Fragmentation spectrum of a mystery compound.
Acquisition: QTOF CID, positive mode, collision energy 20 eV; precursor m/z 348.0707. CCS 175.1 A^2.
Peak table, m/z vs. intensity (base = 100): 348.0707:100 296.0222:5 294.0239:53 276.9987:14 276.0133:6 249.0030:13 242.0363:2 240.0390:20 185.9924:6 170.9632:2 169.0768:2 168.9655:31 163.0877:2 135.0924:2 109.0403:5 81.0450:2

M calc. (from [M+H]+): 348.0707 - 1.0073 = 347.0634 Da
Allowing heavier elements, C16H18BrN3O fits at +0.3 ppm (RDBE 9).
Diagnostic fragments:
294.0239 C12H13BrN3O+, loss of C4H6
276.9987 C12H10BrN2O+, loss of C4H9N
276.0133 C12H11BrN3+, loss of C4H8O
240.0390 C11H15BrN+, loss of C5H4N2O
185.9924 C7H9BrN+, loss of C9H10N2O
168.9655 C7H6Br+, loss of C9H13N3O
109.0403 C5H5N2O+, loss of C11H14BrN
Substructure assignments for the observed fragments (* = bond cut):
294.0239 *N(Cc1cccc(Br)c1)C(=O)Cc1ccn[nH]1
240.0390 *N(Cc1cccc(Br)c1)CC1CC1
185.9924 *N(*)Cc1cccc(Br)c1
168.9655 *Cc1cccc(Br)c1
Compound: N-[(3-bromophenyl)methyl]-N-(cyclopropylmethyl)-2-(1H-pyrazol-5-yl)acetamide. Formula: C16H18BrN3O. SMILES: c1cn[nH]c1CC(=O)N(Cc1cccc(Br)c1)CC1CC1.
